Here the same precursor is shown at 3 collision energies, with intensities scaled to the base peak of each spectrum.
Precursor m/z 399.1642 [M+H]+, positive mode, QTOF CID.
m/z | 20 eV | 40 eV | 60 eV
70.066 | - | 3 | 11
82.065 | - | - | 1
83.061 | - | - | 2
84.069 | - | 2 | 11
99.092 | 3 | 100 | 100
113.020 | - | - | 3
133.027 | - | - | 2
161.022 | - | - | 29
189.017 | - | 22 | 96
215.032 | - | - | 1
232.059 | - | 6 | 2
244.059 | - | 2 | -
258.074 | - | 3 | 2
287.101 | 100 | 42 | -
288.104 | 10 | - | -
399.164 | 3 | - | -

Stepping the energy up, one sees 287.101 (C13H14F3N2O2+) lose its lead to 99.092 (C5H11N2+).
Fragments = 287.101 C13H14F3N2O2+, 189.017 C8H4F3O2+, 161.022 C7H4F3O+, 99.092 C5H11N2+, 84.069 C4H8N2+, 70.066 C4H8N+
Formula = C18H21F3N4O3
Smiles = CC(C)c1noc(CN2CCN(C(=O)c3ccc(C(F)(F)F)cc3O)CC2)n1
